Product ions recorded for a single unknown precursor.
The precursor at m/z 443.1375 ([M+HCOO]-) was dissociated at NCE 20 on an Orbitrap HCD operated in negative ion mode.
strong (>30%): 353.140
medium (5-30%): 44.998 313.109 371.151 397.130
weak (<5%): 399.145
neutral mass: 398.1390
precursor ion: C21H20FN4O6-
fragments: 397.130 C20H18FN4O4-, 371.151 C19H20FN4O3-, 353.140 C19H18FN4O2-, 44.998 CHO2-
neutral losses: CH2O2 (formic acid from the adduct) to 397.130
formula: C20H19FN4O4
rdbe: 13
class: Quinoline carboxylic acids
groups: carboxylic acid; secondary amine; aniline nitrogen; nitrile; benzene ring; pyridine; morpholine
smiles: c1c(C(=O)O)c(=O)c2cc(F)c(N3CC4NCCOC4C3)c(C#N)c2n1C1CC1
name: Finafloxacin
